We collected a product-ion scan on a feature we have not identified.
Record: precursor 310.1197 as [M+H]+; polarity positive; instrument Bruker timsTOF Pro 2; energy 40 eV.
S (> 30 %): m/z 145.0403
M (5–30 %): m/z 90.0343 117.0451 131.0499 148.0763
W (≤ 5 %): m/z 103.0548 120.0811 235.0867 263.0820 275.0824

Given [M+H]+, one obtains M = 310.1197 - 1.0073 = 309.1124 Da.
Formula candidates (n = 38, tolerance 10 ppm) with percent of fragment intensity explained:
C10H15N9OS +1.3 ppm, 97%
C17H15N3O3 +3.5 ppm, 97%
C12H16ClN7O +6.3 ppm, 97%
C11H16N7O2P +6.8 ppm, 98%
Result: C17H15N3O3 (+3.5 ppm, RDBE 12). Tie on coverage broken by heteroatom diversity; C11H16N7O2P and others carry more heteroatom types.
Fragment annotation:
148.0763 C9H10NO+, loss of C8H6N2O2
145.0403 C8H5N2O+, loss of C9H11NO2
131.0499 C9H7O+, loss of C8H9N3O2
117.0451 C7H5N2+, loss of C10H11NO3
103.0548 C8H7+, loss of C9H9N3O3
So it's O=C(O)c1cccc(CCNC(=O)c2cccc3cn[nH]c23)c1, which fits C17H15N3O3.
